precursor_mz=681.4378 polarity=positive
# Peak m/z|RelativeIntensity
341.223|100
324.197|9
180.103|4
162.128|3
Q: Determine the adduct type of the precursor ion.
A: [2M+H]+
Q: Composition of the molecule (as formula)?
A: C21H28N2O2
Q: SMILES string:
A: C1c2ccccc2CCC1CNC(=O)C1CC(=O)NC2CCCCC21
Q: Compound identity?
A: 2-oxo-N-[(1,2,3,4-tetrahydronaphthalen-2-yl)methyl]-decahydroquinoline-4-carboxamide
Q: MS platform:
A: Bruker timsTOF Pro 2
Q: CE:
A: 40 eV
Q: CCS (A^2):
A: 257.8
